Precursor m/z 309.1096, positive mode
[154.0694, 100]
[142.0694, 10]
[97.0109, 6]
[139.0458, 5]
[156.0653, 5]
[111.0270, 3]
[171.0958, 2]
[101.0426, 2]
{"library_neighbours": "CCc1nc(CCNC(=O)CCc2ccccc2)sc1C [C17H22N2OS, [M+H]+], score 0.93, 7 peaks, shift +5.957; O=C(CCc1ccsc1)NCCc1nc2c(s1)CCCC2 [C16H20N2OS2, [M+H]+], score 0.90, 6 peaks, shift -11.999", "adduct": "[M+H]+", "formula": "C15H20N2OS2", "fragments": "154.0694 C8H12NS+, 142.0694 C7H12NS+, 97.0109 C5H5S+", "smiles": "CCc1nc(CCNC(=O)CCc2ccsc2)sc1C", "name": "N-[2-(4-ethyl-5-methyl-1,3-thiazol-2-yl)ethyl]-3-(thiophen-3-yl)propanamide", "instrument": "Bruker timsTOF Pro 2", "collision_energy": "40 eV", "ccs": "167.0"}
